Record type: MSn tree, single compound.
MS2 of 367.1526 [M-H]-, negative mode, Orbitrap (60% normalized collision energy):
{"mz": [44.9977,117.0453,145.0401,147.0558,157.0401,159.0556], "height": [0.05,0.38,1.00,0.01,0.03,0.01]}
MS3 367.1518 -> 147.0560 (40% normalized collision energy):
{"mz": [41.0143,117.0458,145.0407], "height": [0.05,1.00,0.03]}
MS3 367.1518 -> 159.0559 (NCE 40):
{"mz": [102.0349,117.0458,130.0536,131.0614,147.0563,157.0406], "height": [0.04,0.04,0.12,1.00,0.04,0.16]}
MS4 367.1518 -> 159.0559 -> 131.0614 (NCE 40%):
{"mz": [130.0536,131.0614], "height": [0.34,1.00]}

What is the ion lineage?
C18H19N6O3- -(C10H12N4O2)-> C8H7N2O-
C18H19N6O3- -(C9H12N4O2)-> C9H7N2O- -(CO)-> C8H7N2-
Formula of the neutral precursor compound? C18H20N6O3
In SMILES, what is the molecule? O=C(C(O)C(O)c1nc2ccccc2[nH]1)N1CCN(c2ncccn2)CC1
